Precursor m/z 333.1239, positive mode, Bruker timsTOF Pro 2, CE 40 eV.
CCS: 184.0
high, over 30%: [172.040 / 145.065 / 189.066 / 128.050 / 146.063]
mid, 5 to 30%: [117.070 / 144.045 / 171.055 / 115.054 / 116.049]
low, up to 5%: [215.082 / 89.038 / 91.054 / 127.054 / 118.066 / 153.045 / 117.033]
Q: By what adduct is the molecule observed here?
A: [M+H]+
Q: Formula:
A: C20H16N2O3
Q: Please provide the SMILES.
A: CC(NC(=O)c1c[nH]c(=O)c2ccccc12)c1cc2ccccc2o1
